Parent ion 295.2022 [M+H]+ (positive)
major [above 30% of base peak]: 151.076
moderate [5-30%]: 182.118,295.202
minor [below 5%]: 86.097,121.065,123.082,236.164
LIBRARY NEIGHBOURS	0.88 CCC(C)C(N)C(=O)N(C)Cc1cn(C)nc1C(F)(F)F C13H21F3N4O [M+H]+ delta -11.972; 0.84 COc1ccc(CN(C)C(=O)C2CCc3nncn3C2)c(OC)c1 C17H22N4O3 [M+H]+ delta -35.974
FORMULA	C16H26N2O3
FRAGMENTS	182.118 C10H16NO2+, 151.076 C9H11O2+, 121.065 C8H9O+
SMILES	COc1ccc(OC)c(CN(C)C(=O)C(N)C(C)(C)C)c1
INSTRUMENT	Bruker timsTOF Pro 2
COLLISION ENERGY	20 eV
CCS	170.2
